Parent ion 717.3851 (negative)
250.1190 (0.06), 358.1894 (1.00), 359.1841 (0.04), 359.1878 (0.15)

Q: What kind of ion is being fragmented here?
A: [2M-H]-
Q: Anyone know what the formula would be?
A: C18H25N5O3
Q: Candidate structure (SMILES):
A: Cc1cnccc1NC(=O)NC(c1nc(C(C)C)no1)C1CCOCC1
Q: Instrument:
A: Bruker timsTOF Pro 2
Q: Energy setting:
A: 20 eV
Q: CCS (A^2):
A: 261.7
